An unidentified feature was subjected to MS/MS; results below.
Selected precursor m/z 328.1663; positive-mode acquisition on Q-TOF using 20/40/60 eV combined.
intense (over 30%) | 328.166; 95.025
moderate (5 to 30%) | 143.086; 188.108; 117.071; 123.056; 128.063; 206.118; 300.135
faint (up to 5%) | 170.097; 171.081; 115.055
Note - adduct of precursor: [M+H]+. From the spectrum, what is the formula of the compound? C18H21N3O3. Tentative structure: CCn1nccc1C(=O)N1CCC(c2ccccc2C(=O)O)CC1.
